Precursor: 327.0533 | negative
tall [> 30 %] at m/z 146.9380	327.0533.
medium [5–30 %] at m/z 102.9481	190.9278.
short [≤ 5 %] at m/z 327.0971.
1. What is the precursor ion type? [M-H]-
2. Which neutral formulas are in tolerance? C13H11F3N4OS (0.0 ppm), C16H13N2O4P (-2.2 ppm), C10H12F4N4O2S (-3.5 ppm); 47 CHNOPSFCl formulas within 5 ppm
3. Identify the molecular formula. C13H11F3N4OS
4. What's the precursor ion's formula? C13H10F3N4OS-
5. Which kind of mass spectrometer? Orbitrap ID-X
6. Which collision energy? 20% (normalized)
